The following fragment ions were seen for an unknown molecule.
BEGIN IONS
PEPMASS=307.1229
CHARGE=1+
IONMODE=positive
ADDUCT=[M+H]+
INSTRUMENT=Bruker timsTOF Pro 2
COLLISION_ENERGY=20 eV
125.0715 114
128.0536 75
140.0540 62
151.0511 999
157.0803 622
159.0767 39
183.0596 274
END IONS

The [M+H]+ assignment implies a neutral mass of 307.1229 - 1.0073 = 306.1156 Da.
Mass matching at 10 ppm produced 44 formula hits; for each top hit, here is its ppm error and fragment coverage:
C11H19FN4O3S -1.8 ppm, 98%
C14H18N4O2S +1.9 ppm, 98%
C12H23N2O3PS -3.5 ppm, 98%
C12H20FN2O4P +3.8 ppm, 92%
Fragment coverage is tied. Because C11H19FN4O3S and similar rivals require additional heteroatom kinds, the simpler C14H18N4O2S is chosen (+1.9 ppm; RDBE 8).
Peak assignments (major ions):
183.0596 C8H11N2OS+, loss of C6H8N2O
157.0803 C7H13N2S+, loss of C7H6N2O2
151.0511 C7H7N2O2+, loss of C7H12N2S
128.0536 C6H10NS+, loss of C8H9N3O2
125.0715 C6H9N2O+, loss of C8H10N2OS
Fragment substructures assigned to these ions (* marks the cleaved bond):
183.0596 *C(=O)NCCc1ncc(CC)s1
157.0803 *NCCc1ncc(CC)s1
151.0511 *C(=O)Nc1ccc(OC)nc1
128.0536 *Cc1ncc(CC)s1
Taken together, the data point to c1(NC(=O)NCCc2ncc(CC)s2)ccc(OC)nc1 (C14H18N4O2S).
